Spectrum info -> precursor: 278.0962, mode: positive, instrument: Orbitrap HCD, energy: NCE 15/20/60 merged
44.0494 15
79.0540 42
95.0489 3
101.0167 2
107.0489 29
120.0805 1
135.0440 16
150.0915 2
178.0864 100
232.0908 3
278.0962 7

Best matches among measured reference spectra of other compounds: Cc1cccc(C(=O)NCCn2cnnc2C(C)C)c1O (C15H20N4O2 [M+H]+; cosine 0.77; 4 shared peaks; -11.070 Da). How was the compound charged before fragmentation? [M+H]+. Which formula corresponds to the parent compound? C13H15N3O2S. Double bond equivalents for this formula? 8. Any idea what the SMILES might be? c1(C)nnc(CN(C)C(C(=O)O)c2ccccc2)s1.
